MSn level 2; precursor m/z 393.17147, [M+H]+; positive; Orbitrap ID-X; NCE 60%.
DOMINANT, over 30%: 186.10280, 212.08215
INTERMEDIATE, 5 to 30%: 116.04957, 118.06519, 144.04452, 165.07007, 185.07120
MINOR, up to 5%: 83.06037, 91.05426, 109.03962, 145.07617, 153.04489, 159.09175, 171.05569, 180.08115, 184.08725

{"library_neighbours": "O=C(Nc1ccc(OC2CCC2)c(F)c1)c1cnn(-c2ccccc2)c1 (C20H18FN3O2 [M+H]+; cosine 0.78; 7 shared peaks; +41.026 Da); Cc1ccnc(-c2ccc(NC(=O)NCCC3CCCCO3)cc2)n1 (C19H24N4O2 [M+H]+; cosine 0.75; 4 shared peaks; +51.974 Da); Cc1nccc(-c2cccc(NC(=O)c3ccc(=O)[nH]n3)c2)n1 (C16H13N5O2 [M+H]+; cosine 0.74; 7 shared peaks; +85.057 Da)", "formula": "C25H20N4O", "class": "Fluorenes", "smiles": "Cc1ncc(NC(=O)NC2c3ccccc3-c3ccccc32)c(-c2ccccc2)n1", "name": "TrkA-IN-1"}
